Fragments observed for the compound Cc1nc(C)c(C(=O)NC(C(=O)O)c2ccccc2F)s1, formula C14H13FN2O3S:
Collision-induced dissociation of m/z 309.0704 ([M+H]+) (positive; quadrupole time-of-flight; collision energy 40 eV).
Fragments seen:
70.9950: 190 / 73.0109: 85 / 97.0451: 29 / 98.9904: 22 / 112.0216: 219 / 113.0297: 64 / 114.0377: 332 / 124.0565: 658 / 140.0172: 999 / 142.0136: 50 / 157.0440: 154 / 263.0657: 160
